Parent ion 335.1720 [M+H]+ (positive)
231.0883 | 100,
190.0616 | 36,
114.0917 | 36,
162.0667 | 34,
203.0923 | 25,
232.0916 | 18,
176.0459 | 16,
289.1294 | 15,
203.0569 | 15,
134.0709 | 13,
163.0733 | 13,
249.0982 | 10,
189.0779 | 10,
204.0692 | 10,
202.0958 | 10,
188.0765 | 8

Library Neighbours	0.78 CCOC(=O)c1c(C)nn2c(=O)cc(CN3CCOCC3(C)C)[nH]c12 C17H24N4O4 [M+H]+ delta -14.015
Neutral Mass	334.1641
Formula	C16H22N4O4
Smiles	CCOC(=O)c1c(C)nn2c(=O)cc(CN3CCOCC3C)[nH]c12
Instrument	Bruker timsTOF Pro 2
Collision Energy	40 eV
Ccs	179.0
